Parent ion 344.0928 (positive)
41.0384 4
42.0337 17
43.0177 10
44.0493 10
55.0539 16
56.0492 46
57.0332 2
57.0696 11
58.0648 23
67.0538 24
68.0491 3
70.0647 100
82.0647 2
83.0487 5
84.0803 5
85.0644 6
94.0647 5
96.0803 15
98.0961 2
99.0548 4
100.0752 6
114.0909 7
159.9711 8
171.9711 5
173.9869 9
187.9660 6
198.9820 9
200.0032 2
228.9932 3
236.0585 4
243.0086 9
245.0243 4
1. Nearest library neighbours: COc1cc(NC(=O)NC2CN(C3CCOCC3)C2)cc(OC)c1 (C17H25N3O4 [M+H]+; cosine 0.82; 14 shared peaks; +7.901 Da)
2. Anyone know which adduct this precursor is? [M+H]+
3. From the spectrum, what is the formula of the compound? C15H19Cl2N3O2
4. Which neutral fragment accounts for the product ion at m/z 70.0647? C11H12Cl2N2O2
5. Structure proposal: O=C(Nc1ccc(Cl)c(Cl)c1)NC1CN(C2CCOCC2)C1
6. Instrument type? Orbitrap ID-X
7. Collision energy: 60% (normalized)
